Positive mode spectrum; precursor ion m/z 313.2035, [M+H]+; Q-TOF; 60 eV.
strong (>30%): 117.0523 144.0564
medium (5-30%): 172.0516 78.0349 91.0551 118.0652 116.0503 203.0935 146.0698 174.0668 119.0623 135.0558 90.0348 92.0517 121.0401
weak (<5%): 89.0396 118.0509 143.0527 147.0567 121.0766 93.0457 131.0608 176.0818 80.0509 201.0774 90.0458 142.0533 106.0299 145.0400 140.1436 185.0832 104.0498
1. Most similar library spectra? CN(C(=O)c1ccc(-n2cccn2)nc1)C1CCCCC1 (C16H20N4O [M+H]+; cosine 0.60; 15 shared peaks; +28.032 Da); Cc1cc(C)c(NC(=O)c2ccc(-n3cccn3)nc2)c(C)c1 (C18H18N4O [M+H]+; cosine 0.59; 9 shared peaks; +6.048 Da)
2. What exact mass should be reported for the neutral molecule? 312.1950
3. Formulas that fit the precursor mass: C8H25FN10S (-2.0 ppm), C18H24N4O (+3.9 ppm), C18H32S2 (+5.4 ppm), C15H28N4OS (-6.9 ppm); 18 CHNOPSFCl formulas within 10 ppm
4. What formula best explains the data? C18H24N4O
5. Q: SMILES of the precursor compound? C1(N(C)C(=O)c2ccc(-n3cccn3)nc2)CCCCCCC1
